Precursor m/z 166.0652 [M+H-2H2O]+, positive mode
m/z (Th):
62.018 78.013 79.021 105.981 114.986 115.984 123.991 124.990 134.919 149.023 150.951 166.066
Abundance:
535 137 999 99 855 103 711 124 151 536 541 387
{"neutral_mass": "201.0790", "formula": "C12H11NO2", "instrument": "Orbitrap ID-X", "collision_energy": "NCE 20"}
